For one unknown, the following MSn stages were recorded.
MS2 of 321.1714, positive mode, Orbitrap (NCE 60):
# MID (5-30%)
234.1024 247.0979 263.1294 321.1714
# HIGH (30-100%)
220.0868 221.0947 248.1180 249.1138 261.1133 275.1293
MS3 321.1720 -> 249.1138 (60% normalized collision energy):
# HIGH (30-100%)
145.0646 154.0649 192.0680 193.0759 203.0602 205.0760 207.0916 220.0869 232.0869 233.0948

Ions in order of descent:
C19H21N4O+ -(C4H8O)-> C15H13N4+
ADDUCT	[M+H]+
FORMULA	C19H20N4O
SMILES	CNc1ccc(-c2nc(N3CCOCC3)cc3ccccc23)cn1
